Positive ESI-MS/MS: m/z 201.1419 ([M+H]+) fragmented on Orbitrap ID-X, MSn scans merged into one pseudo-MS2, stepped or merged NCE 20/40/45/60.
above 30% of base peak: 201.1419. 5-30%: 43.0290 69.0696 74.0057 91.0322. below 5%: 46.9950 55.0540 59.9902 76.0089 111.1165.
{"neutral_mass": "200.1347", "precursor_ion": "C10H21N2S+", "fragments": "91.0322 C2H7N2S+, 74.0057 C2H4NS+, 43.0290 CH3N2+", "formula": "C10H20N2S", "rdbe": "2", "groups": "thioether", "smiles": "CSC1=NC(C)(C)CCC(C)(C)N1"}
